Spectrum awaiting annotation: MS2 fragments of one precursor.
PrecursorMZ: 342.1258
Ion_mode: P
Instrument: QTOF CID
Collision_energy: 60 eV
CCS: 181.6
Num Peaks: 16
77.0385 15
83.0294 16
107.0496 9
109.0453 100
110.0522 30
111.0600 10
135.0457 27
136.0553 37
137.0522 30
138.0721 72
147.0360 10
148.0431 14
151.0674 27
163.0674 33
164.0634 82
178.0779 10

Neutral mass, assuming [M+H]+: 342.1258 - 1.0073 = 341.1185 Da.
Elemental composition C18H16FN3O3 (+2.8 ppm, RDBE 12), picked from 65 formulas within 10 ppm.
Interpreting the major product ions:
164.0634 C8H7FN3+, loss of C10H10O3
138.0721 C8H9FN+, loss of C10H8N2O3
136.0553 C8H7FN+, loss of C10H10N2O3
109.0453 C7H6F+, loss of C11H11N3O3; fluorobenzyl
77.0385 C6H5+, loss of C12H12FN3O3; phenyl
Product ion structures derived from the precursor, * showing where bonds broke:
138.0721 *CNc1ccc(F)c(C)c1
136.0553 *CNc1ccc(F)c(C)c1
109.0453 *c1ccc(F)c(C)c1
77.0385 *c1ccccc1*
Assigned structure Cc1cc(NCc2noc(C3COc4ccccc4O3)n2)ccc1F; molecular formula C18H16FN3O3.
